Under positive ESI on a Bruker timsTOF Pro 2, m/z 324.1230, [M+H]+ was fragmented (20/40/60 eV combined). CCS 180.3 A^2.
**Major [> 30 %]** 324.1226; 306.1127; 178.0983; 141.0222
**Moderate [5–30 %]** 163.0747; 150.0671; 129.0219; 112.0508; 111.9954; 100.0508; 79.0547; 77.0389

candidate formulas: C14H18ClN5O2 (+2.5 ppm), C12H14F5N5 (-3.8 ppm), C14H23F2NOS2 (-9.9 ppm); 53 CHNOPSFCl formulas within 10 ppm
formula: C14H18ClN5O2
rdbe: 8
smiles: Cn1c(C2CC(O)C(CNc3ccc(Cl)cn3)C2)n[nH]c1=O
